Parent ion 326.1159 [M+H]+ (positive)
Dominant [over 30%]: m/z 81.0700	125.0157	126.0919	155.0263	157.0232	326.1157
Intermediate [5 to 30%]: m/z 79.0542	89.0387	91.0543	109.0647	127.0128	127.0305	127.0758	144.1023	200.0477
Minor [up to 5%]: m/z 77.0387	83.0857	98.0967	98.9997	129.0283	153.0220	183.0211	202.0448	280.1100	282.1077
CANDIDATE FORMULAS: C16H20ClNO4 (+1.7 ppm), C18H11N7 (+3.2 ppm), C9H16F5N3O4 (+7.8 ppm); 56 CHNOPSFCl formulas within 10 ppm
FORMULA: C16H20ClNO4
FRAGMENTS: 155.0263 C8H8ClO+, 144.1023 C7H14NO2+, 127.0758 C7H11O2+, 126.0919 C7H12NO+, 125.0157 C7H6Cl+, 89.0387 C7H5+, 81.0700 C6H9+, 79.0542 C6H7+
SMILES: COc1ccc(Cl)cc1CC(=O)NC1CCC(C(=O)O)CC1
INSTRUMENT: Bruker timsTOF Pro 2
COLLISION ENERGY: stepped 20/40/60 eV
CCS: 181.9
